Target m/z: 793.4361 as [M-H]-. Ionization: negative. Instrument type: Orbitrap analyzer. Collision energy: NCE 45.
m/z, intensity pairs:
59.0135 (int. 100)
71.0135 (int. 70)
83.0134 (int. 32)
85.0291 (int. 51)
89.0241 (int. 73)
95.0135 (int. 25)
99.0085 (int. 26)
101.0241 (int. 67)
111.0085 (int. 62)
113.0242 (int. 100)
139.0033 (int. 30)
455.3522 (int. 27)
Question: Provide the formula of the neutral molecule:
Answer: C42H66O14
Question: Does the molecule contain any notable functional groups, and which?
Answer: carboxylic acid, alcohol, glycoside
Question: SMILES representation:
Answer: CC1(C)CCC2(C(=O)O)CCC3(C)C(=CCC4C5(C)CCC(OC6OC(C(=O)O)C(O)C(OC7OC(CO)C(O)C(O)C7O)C6O)C(C)(C)C5CCC43C)C2C1
Question: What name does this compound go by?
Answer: Calenduloside G
Question: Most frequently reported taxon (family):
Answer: Araliaceae
